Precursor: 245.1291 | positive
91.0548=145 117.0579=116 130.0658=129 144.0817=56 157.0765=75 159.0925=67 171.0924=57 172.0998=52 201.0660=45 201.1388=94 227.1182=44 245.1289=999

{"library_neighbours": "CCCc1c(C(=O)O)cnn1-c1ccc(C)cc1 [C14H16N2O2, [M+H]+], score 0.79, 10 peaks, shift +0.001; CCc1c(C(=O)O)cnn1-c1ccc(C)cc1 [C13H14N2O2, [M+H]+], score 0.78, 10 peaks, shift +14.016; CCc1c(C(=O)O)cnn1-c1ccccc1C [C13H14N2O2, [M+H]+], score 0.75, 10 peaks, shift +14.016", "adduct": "[M+H]+", "formula": "C14H16N2O2", "fragments": "201.1388 C13H17N2+, 171.0924 C11H11N2+, 159.0925 C10H11N2+, 157.0765 C10H9N2+, 91.0548 C7H7+", "smiles": "CCCc1c(C(=O)O)cnn1-c1ccccc1C", "instrument": "Bruker timsTOF Pro 2", "collision_energy": "20/40/60 eV combined", "ccs": "154.4"}
